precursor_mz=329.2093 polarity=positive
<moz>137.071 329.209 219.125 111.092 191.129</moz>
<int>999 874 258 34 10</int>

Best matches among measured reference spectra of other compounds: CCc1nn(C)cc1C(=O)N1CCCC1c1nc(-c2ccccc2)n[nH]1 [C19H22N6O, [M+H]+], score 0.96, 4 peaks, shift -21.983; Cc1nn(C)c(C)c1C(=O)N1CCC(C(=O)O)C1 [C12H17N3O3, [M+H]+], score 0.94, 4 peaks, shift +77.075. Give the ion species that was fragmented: [M+H]+. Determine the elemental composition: C17H24N6O. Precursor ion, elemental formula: C17H25N6O+. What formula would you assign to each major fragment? 219.125 C11H15N4O+, 137.071 C7H9N2O+, 111.092 C6H11N2+. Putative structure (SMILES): CCc1nn(C)cc1C(=O)N1CCCC(c2n[nH]c(C3CC3)n2)C1. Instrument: Bruker timsTOF Pro 2. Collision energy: 20 eV. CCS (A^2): 179.0.
